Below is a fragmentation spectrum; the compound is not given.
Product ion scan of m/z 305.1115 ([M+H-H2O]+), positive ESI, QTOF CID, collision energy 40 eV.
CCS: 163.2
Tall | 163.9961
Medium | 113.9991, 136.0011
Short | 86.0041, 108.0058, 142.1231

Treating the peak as [M+H-H2O]+ leaves a neutral of 305.1115 + 17.0033 = 322.1148 Da.
Formula: C13H17F3N2O4, +2.3 ppm, RDBE 5 (one of 60 candidates at 10 ppm).
Assigned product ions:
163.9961 C5HF3NO2+, loss of C8H15NO
142.1231 C8H16NO+, loss of C5F3NO2
136.0011 C4HF3NO+, loss of C9H15NO2
Substructures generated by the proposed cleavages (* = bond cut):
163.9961 *C(=O)c1ncoc1C(F)(F)F
136.0011 *c1ncoc1C(F)(F)F
Candidate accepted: CC(C)CC(CNC(=O)c1ncoc1C(F)(F)F)CC(=O)O, C13H17F3N2O4.
